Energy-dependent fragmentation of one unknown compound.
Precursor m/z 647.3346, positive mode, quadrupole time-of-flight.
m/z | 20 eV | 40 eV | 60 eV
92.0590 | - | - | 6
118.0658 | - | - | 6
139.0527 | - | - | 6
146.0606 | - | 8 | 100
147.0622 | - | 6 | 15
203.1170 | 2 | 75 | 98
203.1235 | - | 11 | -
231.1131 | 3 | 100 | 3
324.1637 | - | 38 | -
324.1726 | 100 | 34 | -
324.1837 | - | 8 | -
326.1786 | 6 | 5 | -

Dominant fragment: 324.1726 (C19H22N3O2+) at low energy, 146.0606 (C9H8NO+) at high energy.
Adduct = [2M+H]+
Formula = C19H21N3O2
Smiles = c1cncc(C2CC2C(=O)NC(C)(C)C(=O)Nc2ccccc2)c1
